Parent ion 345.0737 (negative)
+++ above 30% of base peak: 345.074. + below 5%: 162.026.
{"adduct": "[M-H]-", "neutral_mass": "346.0810", "formula": "C17H18N2O2S2", "fragments": "162.026 C8H6N2S-", "smiles": "c1(S(=O)(=O)Nc2nc3c(C)cccc3s2)c(C)cc(C)cc1C", "name": "2,4,6-trimethyl-N-(4-methyl-1,3-benzothiazol-2-yl)benzenesulfonamide", "instrument": "Orbitrap ID-X", "collision_energy": "20% (normalized)"}
